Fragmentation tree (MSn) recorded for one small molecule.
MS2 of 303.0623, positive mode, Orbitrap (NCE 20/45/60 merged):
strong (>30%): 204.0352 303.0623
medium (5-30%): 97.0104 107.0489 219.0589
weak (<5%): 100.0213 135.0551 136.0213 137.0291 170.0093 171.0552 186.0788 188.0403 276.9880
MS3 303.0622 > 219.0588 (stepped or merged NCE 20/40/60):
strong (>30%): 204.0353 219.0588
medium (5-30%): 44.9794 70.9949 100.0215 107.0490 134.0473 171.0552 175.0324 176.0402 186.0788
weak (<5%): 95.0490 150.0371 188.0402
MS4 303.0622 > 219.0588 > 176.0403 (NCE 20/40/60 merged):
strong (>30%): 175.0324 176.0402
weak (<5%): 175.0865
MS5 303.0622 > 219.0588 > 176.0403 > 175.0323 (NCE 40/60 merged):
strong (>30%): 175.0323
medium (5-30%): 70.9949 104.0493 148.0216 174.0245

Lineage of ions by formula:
C15H15N2OS2+ -(C4H4S)-> C11H11N2OS+ -(C2H3O)-> C9H8N2S+ -(H)-> C9H7N2S+
- What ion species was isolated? [M+H]+
- Molecular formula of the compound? C15H14N2OS2
- Elucidated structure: COc1ccccc1Nc1nc(Cc2ccsc2)cs1
